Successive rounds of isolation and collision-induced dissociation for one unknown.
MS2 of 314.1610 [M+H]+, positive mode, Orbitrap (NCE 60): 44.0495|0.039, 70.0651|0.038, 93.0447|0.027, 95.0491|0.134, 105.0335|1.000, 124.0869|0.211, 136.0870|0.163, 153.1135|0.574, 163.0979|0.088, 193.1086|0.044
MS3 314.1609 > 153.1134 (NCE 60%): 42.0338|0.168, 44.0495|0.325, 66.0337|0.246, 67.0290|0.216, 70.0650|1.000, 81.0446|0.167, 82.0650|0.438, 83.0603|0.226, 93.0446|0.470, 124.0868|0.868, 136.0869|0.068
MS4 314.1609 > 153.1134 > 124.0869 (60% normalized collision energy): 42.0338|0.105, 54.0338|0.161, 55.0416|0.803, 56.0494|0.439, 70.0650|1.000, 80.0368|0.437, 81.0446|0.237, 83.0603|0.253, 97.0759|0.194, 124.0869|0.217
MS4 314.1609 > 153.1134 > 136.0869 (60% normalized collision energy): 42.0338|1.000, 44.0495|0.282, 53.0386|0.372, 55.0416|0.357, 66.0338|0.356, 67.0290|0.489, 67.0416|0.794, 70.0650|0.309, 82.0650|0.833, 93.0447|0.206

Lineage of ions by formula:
C16H20N5O2+ -(C9H7NO2)-> C7H13N4+ -(CH3N)-> C6H10N3+
C16H20N5O2+ -(C9H7NO2)-> C7H13N4+ -(H3N)-> C7H10N3+
{"formula": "C16H19N5O2", "smiles": "CN(C)c1ccnc(CNC(=O)CNC(=O)c2ccccc2)n1"}
